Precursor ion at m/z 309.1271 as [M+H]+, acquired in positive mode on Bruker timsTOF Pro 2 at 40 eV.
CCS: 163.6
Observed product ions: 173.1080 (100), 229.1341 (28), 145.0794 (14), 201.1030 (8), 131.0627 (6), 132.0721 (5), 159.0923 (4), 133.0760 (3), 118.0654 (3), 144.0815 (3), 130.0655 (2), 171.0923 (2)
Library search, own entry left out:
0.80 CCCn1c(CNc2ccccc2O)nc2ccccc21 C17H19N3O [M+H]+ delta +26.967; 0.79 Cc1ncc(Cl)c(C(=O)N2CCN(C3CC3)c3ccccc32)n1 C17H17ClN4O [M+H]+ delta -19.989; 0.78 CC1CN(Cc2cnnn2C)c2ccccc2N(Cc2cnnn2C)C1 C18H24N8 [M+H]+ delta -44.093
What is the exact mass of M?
308.1195
Possible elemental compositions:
C15H20N2O3S (+1.2 ppm), C18H16F4 (+3.3 ppm), C15H23ClF2S (+6.9 ppm); 43 CHNOPSFCl formulas within 10 ppm
Elemental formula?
C15H20N2O3S
Annotate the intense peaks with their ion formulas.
229.1341 C14H17N2O+, 201.1030 C12H13N2O+, 173.1080 C11H13N2+, 159.0923 C10H11N2+, 133.0760 C8H9N2+
Annotation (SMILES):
CC(C(=O)N1CCN(C2CC2)c2ccccc21)S(C)(=O)=O
